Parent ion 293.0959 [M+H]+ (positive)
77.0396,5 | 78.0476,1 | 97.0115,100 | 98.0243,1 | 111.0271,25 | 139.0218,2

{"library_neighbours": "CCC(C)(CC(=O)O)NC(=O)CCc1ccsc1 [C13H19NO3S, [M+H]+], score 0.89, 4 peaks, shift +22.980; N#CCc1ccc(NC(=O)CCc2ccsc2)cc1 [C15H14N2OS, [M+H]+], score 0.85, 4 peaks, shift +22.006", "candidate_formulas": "C14H16N2O3S (+1.6 ppm), C14H14ClFN4 (-1.6 ppm), C14H19ClF2S (+7.6 ppm); 48 CHNOPSFCl formulas within 10 ppm", "formula": "C14H16N2O3S", "rdbe": "8", "groups": "amide, imide, thiophene", "smiles": "O=C1CC(N(C(=O)CCc2ccsc2)C2CC2)C(=O)N1", "instrument": "Bruker timsTOF Pro 2", "collision_energy": "60 eV", "ccs": "163.1"}
